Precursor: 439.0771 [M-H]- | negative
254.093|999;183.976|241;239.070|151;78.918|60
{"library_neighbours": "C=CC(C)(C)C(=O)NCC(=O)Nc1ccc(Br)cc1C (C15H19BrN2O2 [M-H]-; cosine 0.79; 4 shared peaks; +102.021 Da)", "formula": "C21H21BrN4O2", "fragments": "254.093 C14H12N3O2-; 239.070 C13H9N3O2-; 183.976 C7H7BrN-; 78.918 Br-", "rdbe": "13", "smiles": "Cc1cc(Br)ccc1NC(=O)CN(C)C(=O)c1cc(Cc2ccccc2)[nH]n1", "instrument": "Orbitrap ID-X", "collision_energy": "30% (normalized)"}
